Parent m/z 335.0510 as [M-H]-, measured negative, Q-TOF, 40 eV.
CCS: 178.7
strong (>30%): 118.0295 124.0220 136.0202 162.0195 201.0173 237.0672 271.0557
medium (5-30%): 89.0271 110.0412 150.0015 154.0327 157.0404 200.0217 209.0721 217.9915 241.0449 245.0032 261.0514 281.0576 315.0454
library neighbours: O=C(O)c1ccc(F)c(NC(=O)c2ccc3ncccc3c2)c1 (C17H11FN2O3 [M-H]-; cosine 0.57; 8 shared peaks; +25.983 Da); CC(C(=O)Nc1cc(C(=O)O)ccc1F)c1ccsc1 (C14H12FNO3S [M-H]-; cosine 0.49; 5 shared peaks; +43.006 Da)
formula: C15H13FN2O4S
precursor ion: C15H12FN2O4S-
fragments: 162.0195 C8H4NO3-; 124.0220 C6H6NS-; 118.0295 C7H4NO-
smiles: O=C(O)c1ccc(F)c(NC(=O)c2cnc(C3CCCO3)s2)c1
name: 4-fluoro-3-[2-(oxolan-2-yl)-1,3-thiazole-5-amido]benzoic acid
